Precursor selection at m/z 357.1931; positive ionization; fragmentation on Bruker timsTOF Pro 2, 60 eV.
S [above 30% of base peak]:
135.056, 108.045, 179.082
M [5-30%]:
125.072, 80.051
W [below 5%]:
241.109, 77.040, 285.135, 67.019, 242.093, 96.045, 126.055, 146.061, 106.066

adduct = [M+H]+
fragments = 179.082 C9H11N2O2+; 135.056 C7H7N2O+; 108.045 C6H6NO+
formula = C19H24N4O3
smiles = c1(CNC(=O)c2n[nH]c3c2CC(C)OC3C)cc(OC2CCC2)ccn1
name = rac-(5R,7S)-N-[(4-cyclobutoxypyridin-2-yl)methyl]-5,7-dimethyl-1H,4H,5H,7H-pyrano[3,4-c]pyrazole-3-carboxamide
